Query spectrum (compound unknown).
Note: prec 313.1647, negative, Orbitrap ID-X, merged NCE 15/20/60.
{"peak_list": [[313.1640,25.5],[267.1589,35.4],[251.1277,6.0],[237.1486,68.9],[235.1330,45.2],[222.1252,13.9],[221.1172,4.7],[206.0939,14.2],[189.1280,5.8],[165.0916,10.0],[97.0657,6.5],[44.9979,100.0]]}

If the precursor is [M+HCOO]-, then M = 313.1647 - 44.9982 = 268.1665 Da.
Within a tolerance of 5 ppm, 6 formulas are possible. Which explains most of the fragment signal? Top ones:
C9H25N4O3P +0.3 ppm, 97%
C10H25ClN4O2 -0.4 ppm, 95%
C8H21FN6O3 +2.2 ppm, 100%
C15H24O4 -3.6 ppm, 100%
Tie-break: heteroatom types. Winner C15H24O4 (-3.6 ppm, RDBE 4); runner-up C8H21FN6O3 needs more element kinds.
Observed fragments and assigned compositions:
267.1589 C15H23O4-, loss of formic acid from the adduct (CH2O2)
237.1486 C14H21O3-, loss of C2H4O3
235.1330 C14H19O3-, loss of C2H6O3
222.1252 C13H18O3-, loss of C3H7O3
206.0939 C12H14O3-, loss of C4H11O3
165.0916 C10H13O2-, loss of C6H12O4
97.0657 C6H9O-, loss of C10H16O5
Fragment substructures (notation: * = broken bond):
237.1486 *C1(O)C(C)=CC(=O)C2C(C)(C)C(O)CCC21C
235.1330 *C1(O)C(C)=CC(=O)C2C(C)(C)C(O)CCC21C
97.0657 *CCC(O)C(*)(C)C
From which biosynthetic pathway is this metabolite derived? Terpenoids; Sesquiterpenoids
What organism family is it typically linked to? Trichocomaceae
Record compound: Ustusol a [C15H24O4] O=C1C=C(C)C(O)(CO)C2(C)CCC(O)C(C)(C)C12
